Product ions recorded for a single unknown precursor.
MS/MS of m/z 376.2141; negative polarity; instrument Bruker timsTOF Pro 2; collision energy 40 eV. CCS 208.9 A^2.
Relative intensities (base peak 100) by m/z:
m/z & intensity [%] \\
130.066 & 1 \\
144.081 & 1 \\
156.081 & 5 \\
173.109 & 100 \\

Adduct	[M-H]-
Neutral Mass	377.2216
Precursor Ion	C22H26N5O-
Fragments	173.109 C11H13N2-, 156.081 C11H10N-
Formula	C22H27N5O
Groups	urea; benzene ring; pyridine; indole; piperidine
Smiles	C1CC(NC(=O)NCCc2c[nH]c3cccc(C)c23)CCN1c1ccccn1
